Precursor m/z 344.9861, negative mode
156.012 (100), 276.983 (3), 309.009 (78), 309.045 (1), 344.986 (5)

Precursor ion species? [M+Cl]-. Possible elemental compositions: C10H11FO8S (+2.7 ppm), C13H11ClN2O3S (-3.8 ppm), C10H14O7S2 (-4.5 ppm), C12H8F5O2P (-4.9 ppm); 45 CHNOPSFCl formulas within 5 ppm. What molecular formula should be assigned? C13H11ClN2O3S. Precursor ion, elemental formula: C13H11Cl2N2O3S-. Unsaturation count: 9. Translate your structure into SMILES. COC(=O)c1sccc1NC(=O)Nc1ccc(Cl)cc1. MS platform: Orbitrap ID-X. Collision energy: 15% (normalized).
